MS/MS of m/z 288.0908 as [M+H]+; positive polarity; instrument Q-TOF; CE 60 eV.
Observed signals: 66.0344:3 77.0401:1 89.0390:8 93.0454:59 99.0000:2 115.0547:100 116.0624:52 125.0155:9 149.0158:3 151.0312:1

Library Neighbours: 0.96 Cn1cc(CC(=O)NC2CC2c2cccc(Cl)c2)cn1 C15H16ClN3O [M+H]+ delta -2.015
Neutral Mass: 287.0825
Formula: C15H14ClN3O
Fragments: 116.0624 C9H8+, 115.0547 C9H7+, 93.0454 C5H5N2+
Smiles: Cc1cnc(C(=O)NC2CC2c2cccc(Cl)c2)cn1
